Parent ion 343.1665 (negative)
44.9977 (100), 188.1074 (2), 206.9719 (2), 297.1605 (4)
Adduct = [M+HCOO]-
Formula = C18H22N2O2
Smiles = C(C(=O)NCc1c(C)noc1C)C1CCCc2ccccc21
Instrument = Orbitrap ID-X
Collision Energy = NCE 20%
